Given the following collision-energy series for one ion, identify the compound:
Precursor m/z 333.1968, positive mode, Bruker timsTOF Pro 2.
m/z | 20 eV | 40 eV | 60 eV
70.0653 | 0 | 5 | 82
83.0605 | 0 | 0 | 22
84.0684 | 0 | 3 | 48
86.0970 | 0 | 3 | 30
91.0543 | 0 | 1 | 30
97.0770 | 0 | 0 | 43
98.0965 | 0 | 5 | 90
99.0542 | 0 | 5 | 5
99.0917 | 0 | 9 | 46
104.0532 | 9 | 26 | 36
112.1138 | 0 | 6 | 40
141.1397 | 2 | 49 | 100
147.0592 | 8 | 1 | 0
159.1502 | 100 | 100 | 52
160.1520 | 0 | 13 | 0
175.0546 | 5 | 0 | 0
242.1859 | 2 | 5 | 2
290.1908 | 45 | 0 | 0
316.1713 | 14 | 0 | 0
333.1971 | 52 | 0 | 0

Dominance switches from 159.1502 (C8H19N2O+) to 141.1397 (C8H17N2+) across the collision energy range.
adduct: [M+H]+
fragments: 316.1713 C14H26N3O3S+, 290.1908 C13H28N3O2S+, 159.1502 C8H19N2O+, 141.1397 C8H17N2+, 112.1138 C7H14N+, 104.0532 C4H10NS+, 99.0917 C5H11N2+, 98.0965 C6H12N+
formula: C14H28N4O3S
smiles: CCC(O)CN1CCN(C(=O)C(CCSC)NC(N)=O)CC1
name: [(2S)-1-[4-(2-hydroxybutyl)piperazin-1-yl]-4-(methylsulfanyl)-1-oxobutan-2-yl]urea
